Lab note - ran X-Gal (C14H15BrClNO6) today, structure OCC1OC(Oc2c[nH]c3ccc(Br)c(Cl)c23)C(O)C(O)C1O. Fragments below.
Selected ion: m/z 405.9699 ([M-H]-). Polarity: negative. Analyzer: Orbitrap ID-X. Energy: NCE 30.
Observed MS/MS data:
242.9075  999
78.9181  344
243.9153  190
285.9258  170
249.9492  136
297.9260  62
255.9153  31
269.9310  28
